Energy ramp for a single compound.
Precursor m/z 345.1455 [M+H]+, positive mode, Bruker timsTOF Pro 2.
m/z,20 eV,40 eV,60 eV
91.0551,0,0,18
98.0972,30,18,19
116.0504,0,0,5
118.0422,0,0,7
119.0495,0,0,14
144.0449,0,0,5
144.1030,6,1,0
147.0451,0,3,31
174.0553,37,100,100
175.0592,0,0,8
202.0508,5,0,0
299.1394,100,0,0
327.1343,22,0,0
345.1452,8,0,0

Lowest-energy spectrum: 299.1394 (C17H19N2O3+) on top. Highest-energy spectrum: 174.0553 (C10H8NO2+) on top.
What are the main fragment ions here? 327.1343 C18H19N2O4+; 299.1394 C17H19N2O3+; 174.0553 C10H8NO2+; 147.0451 C9H7O2+; 119.0495 C8H7O+; 98.0972 C6H12N+; 91.0551 C7H7+
What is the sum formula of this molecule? C18H20N2O5
Identify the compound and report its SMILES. Cc1ccc2c(c1)C(=O)N(CC(=O)N1CCCC(C)C1C(=O)O)C2=O
